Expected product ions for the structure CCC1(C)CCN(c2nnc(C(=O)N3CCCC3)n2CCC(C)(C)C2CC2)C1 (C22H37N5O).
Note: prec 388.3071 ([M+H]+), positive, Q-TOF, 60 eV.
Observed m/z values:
idx	M/Z	Abund [%]	assignment
1	123.031	7
2	194.104	3	C8H12N5O+
3	207.125	100	C10H15N4O+
4	225.135	4
5	278.199	16	C14H24N5O+
